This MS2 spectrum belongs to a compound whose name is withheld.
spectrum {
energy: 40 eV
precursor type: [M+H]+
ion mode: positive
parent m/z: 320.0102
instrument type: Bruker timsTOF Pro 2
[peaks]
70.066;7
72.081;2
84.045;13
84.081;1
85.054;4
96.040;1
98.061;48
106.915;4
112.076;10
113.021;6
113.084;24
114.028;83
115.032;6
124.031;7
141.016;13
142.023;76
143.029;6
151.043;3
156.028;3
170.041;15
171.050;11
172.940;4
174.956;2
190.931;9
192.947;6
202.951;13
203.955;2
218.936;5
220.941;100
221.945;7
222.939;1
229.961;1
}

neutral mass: 319.0019
fragments: 220.941 C7H4BrF2O+, 142.023 C7H4F2O+, 114.028 C6H4F2+
formula: C12H12BrF2NO2
rdbe: 6
smiles: O=C(COc1c(F)cc(F)cc1Br)NCC1CC1
name: 2-(2-bromo-4,6-difluorophenoxy)-N-(cyclopropylmethyl)acetamide
